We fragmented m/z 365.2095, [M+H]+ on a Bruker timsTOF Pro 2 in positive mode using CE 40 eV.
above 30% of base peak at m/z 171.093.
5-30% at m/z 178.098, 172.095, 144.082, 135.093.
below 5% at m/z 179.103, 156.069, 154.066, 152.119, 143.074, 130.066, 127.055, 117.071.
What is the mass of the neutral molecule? 364.2012. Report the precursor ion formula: C20H25N6O+. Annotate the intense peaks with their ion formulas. 178.098 C9H12N3O+; 171.093 C11H11N2+; 135.093 C8H11N2+; 130.066 C9H8N+. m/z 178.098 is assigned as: C9H12N3O+. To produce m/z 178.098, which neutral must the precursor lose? C11H13N3. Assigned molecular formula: C20H24N6O. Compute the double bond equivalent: 12. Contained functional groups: urea; benzene ring; piperidine; pyrazole. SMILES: CC(NC(=O)N1CCC(c2ccn[nH]2)CC1)c1ccc(-n2cccn2)cc1.
